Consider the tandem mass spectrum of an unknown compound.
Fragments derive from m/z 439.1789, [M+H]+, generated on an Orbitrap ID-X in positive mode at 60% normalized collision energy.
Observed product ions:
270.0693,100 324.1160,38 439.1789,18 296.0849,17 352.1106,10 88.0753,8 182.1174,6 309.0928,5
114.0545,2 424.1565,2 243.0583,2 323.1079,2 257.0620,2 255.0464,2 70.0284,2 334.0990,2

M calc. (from [M+H]+): 439.1789 - 1.0073 = 438.1716 Da
Mass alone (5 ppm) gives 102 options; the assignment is C23H26N4O3S, error -2.1 ppm, RDBE 13.
The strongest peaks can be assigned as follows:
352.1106 C19H18N3O2S+, loss of morpholine (C4H9NO)
324.1160 C18H18N3OS+, loss of C5H9NO2
296.0849 C16H14N3OS+, loss of C7H13NO2
270.0693 C14H12N3OS+, loss of C9H15NO2
88.0753 C4H10NO+, loss of C19H17N3O2S
The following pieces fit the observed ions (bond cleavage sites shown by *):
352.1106 *C(=O)C1CCN(c2nc3ccc(-c4ccc(OC)cc4)nc3s2)CC1
324.1160 *C1CCN(c2nc3ccc(-c4ccc(OC)cc4)nc3s2)CC1
88.0753 *N1CCOCC1
Name: 4-{1-[5-(4-METHOXYPHENYL)-[1,3]THIAZOLO[5,4-B]PYRIDIN-2-YL]PIPERIDINE-4-CARBONYL}MORPHOLINE; Formula: C23H26N4O3S; SMILES: COc1ccc(-c2ccc3nc(N4CCC(C(=O)N5CCOCC5)CC4)sc3n2)cc1
Isomeric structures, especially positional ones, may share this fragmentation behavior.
